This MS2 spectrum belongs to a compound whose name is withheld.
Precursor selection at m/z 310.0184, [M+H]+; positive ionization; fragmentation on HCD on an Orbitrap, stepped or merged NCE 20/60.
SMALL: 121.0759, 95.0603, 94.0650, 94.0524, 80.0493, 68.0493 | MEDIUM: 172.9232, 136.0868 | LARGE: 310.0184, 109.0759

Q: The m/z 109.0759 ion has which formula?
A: C6H9N2+
Q: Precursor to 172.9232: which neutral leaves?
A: C7H11N3
Q: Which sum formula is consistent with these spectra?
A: C12H12BrN3O2
Q: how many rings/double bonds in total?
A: 8
Q: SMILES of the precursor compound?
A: Cn1cnc2c1CN(C(=O)c1ccc(Br)o1)CC2
Q: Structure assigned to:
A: 5-(5-BROMOFURAN-2-CARBONYL)-3-METHYL-3H,4H,5H,6H,7H-IMIDAZO[4,5-C]PYRIDINE
